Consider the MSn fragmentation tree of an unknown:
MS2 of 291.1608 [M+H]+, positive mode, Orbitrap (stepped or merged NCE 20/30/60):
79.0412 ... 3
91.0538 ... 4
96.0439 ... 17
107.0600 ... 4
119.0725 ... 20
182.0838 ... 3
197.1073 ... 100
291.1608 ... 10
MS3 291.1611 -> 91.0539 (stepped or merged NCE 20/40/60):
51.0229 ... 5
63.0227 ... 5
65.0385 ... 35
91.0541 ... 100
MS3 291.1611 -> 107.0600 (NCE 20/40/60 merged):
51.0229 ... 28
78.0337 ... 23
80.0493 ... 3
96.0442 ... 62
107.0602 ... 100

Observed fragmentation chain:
C18H19N4+ -(C11H12N4)-> C7H7+
C18H19N4+ -(C12H12N2)-> C6H7N2+
1. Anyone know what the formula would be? C18H18N4
2. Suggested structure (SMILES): c1ccc(NCc2ccc(CNc3ccccn3)cc2)nc1
